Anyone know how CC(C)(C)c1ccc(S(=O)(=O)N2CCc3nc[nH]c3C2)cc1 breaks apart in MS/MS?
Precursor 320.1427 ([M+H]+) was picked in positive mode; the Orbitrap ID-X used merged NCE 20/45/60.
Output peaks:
strong (>30%): 95.0601 142.0859 320.1427
medium (5-30%): 68.0491 94.0522 98.0596 105.0696 161.1071
